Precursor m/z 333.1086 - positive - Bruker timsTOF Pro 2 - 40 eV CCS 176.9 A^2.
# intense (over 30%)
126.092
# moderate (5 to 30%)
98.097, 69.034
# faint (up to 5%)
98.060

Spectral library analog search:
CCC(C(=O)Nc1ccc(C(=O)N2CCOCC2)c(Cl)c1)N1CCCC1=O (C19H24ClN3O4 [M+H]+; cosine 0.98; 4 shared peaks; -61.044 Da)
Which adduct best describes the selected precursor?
[M+H]+
Candidate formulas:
C14H18F2N2O3S (+2.1 ppm), C17H12N6O2 (-2.6 ppm), C15H21ClO6 (-4.0 ppm), C15H25O2PS2 (-6.1 ppm), C8H19Cl2FN8O (-8.9 ppm); 79 CHNOPSFCl formulas within 10 ppm
Identify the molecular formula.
C14H18F2N2O3S
functional_groups:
lactam; sulfone; aniline nitrogen; benzene ring
Which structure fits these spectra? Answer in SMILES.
O=S(=O)(c1ccc(NC(C)CN2CCCC2=O)cc1)C(F)F
